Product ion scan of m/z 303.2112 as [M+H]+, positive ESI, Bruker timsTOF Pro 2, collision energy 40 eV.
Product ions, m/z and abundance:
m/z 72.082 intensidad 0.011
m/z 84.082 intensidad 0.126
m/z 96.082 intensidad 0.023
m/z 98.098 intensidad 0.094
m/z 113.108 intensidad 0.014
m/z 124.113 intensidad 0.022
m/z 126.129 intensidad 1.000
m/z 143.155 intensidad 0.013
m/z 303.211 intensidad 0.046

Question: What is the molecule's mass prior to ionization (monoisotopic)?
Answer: 302.2028
Question: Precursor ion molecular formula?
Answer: C15H31N2O2S+
Question: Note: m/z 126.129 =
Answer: C8H16N+
Question: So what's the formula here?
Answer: C15H30N2O2S
Question: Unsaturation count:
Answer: 2
Question: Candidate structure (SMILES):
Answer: C1CN(CCC)CCC1NS(=O)(=O)CC1CCCCC1
